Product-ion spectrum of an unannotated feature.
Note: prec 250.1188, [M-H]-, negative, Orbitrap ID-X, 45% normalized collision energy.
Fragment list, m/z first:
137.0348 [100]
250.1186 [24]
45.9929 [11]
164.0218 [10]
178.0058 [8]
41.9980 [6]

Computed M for [M-H]-: 250.1188 + 1.0073 = 251.1261
At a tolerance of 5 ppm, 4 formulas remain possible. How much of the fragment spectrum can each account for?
C7H18ClN7O -0.2 ppm, 86%
C10H19F2N3S -2.8 ppm, 7%
C12H20ClF2N +3.4 ppm, 0%
C12H17N3O3 -3.6 ppm, 94%
The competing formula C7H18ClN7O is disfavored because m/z 45.9929, explained by C12H17N3O3 as NO2-, is not a subformula ion of it.
Assigned: C12H17N3O3; ppm error -3.6; rings + double bonds 6.
Proposed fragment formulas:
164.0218 C7H4N2O3-, loss of C5H12N
137.0348 C6H5N2O2-, loss of C6H11NO
45.9929 NO2-, loss of C12H16N2O
41.9980 CNO-, loss of C11H16N2O2; cyanate
What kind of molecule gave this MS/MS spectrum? Organic acids and derivatives > Carboxylic acids and derivatives
The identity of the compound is c1(NC(=O)C(N)CC(C)C)ccc([N+](=O)[O-])cc1, formula C12H17N3O3.
